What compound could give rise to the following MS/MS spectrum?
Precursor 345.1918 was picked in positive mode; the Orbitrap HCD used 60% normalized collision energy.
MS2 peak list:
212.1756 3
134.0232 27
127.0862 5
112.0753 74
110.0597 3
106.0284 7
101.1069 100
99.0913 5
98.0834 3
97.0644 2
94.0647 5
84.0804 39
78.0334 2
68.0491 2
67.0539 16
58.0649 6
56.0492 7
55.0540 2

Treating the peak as [M+H]+ leaves a neutral of 345.1918 - 1.0073 = 344.1845 Da.
Searched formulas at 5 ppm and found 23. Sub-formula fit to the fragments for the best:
C18H24N4O3 -0.9 ppm, 100%
C13H25ClN8O +1.6 ppm, 100%
C12H25N8O2P +2.1 ppm, 100%
C11H21FN10O2 +3.6 ppm, 100%
Rather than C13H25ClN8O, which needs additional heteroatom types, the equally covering C18H24N4O3 is selected (-0.9 ppm, RDBE 9).
Formulas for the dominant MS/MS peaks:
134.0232 C7H4NO2+, loss of C11H21N3O
112.0753 C6H10NO+, loss of C12H15N3O2
101.1069 C5H13N2+, loss of C13H12N2O3
84.0804 C5H10N+, loss of C13H15N3O3; tetrahydropyridinium (piperidine type)
67.0539 C5H7+, loss of C13H18N4O3
Proposed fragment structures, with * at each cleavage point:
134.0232 *C(=O)c1cc2occc2[nH]1
101.1069 *N1CCN(C)CC1
Structure: CN1CCN(C(=O)C2CCN(C(=O)c3cc4occc4[nH]3)CC2)CC1 (C18H24N4O3).
